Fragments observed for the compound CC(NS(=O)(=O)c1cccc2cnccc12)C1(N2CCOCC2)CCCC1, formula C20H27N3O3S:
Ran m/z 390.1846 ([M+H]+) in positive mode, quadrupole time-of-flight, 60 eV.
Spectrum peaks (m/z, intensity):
DOMINANT [30-100%]: 128.050 [C9H6N+]	129.057 [C9H7N+]	209.039. INTERMEDIATE [5-30%]: 95.086 [C7H11+]	101.039	88.076 [C4H10NO+]	156.057. MINOR [0-5%]: 144.045	146.060	116.050	77.039 [C6H5+]	93.070 [C7H9+].
Collision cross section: 188.4
